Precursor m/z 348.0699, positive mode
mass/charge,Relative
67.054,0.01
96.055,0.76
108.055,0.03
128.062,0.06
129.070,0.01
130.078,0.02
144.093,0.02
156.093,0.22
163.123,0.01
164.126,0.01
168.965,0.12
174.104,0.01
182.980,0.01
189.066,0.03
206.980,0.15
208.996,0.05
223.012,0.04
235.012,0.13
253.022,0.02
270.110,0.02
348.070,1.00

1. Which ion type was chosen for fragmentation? [M+H]+
2. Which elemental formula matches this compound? C16H18BrN3O
3. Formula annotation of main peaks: 206.980 C10H8Br+, 156.093 C12H12+, 96.055 C4H6N3+
4. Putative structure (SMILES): Brc1cccc(C2(CNc3ncccn3)CCOCC2)c1
5. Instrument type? Orbitrap ID-X
6. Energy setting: NCE 20
